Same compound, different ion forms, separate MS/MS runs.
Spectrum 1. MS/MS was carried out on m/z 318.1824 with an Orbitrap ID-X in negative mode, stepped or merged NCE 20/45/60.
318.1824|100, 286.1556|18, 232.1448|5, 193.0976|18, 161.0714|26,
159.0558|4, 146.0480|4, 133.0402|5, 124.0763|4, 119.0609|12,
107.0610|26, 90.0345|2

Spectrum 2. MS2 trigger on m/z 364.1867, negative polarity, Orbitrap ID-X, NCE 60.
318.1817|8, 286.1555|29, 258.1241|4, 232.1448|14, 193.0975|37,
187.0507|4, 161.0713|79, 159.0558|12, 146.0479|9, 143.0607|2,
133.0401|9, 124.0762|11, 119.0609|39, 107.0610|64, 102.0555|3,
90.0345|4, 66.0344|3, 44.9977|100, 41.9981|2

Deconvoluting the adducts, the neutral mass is 319.1897 from 318.1824 as [M-H]-; 319.1885 from 364.1867 as [M+HCOO]-.
formula	C17H25N3O3
fragments	from the [M-H]- precursor, 286.1556 C16H20N3O2-; 193.0976 C10H13N2O2-; 161.0714 C9H9N2O-; 119.0609 C7H7N2-; 107.0610 C6H7N2-
smiles	c1(NC(=O)CCC2CCNC2)cccc(NC(=O)C(C)OC)c1
